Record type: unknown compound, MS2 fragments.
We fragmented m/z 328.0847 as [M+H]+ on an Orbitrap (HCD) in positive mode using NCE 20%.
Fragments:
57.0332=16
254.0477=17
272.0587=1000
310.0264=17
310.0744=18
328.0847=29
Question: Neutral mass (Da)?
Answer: 327.0775
Question: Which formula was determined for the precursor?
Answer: C17H15ClN3O2+
Question: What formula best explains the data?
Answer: C17H14ClN3O2
Question: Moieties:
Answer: amide, benzene ring, aryl chloride
Question: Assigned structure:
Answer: CCC(=O)Nc1ccccc1-c1nc2cc(Cl)ccc2[nH]c1=O
